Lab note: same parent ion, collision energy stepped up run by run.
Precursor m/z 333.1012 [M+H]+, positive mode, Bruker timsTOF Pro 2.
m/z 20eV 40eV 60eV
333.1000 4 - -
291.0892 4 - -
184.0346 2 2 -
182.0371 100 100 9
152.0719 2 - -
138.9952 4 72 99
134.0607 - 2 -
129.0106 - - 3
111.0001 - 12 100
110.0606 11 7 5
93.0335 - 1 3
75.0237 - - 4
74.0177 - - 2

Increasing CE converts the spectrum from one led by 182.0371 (C9H9ClNO+) to one led by 111.0001 (C6H4Cl+).
{"fragments": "182.0371 C9H9ClNO+; 138.9952 C7H4ClO+; 111.0001 C6H4Cl+; 110.0606 C6H8NO+", "formula": "C17H17ClN2O3", "smiles": "O=C(NCCOc1cccc(NC(C)=O)c1)c1cccc(Cl)c1"}
